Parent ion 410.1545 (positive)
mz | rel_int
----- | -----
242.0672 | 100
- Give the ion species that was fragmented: [M+H]+
- Molecular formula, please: C17H18F3N7O2
- Calculated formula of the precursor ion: C17H19F3N7O2+
- Substructures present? amide, tertiary amine, piperazine, pyrazole, trifluoromethyl
- Give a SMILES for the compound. Cc1c(C(=O)N2CCN(CC(F)(F)F)CC2)cnn1-c1nn2cccc2c(=O)[nH]1
- Which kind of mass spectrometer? Orbitrap ID-X
- Energy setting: NCE 30%
